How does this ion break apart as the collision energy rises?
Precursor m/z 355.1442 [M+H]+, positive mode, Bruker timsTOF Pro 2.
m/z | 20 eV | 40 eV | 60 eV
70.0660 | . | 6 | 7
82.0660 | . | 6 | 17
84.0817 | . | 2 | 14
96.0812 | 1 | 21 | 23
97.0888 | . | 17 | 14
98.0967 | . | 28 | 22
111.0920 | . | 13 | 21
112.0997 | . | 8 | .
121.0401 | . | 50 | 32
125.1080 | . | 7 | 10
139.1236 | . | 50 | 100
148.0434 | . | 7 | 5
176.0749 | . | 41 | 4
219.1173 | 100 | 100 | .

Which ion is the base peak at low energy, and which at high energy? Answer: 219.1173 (C9H19N2O2S+) and 139.1236 (C8H15N2+), respectively.
fragments: 219.1173 C9H19N2O2S+, 176.0749 C7H14NO2S+, 139.1236 C8H15N2+, 121.0401 C6H5N2O+, 98.0967 C6H12N+, 97.0888 C6H11N+, 96.0812 C6H10N+, 84.0817 C5H10N+
formula: C15H22N4O4S
smiles: CCN(C1CCN(Cc2nc(-c3ccco3)no2)CC1)S(C)(=O)=O
name: N-ethyl-N-(1-{[3-(furan-2-yl)-1,2,4-oxadiazol-5-yl]methyl}piperidin-4-yl)methanesulfonamide
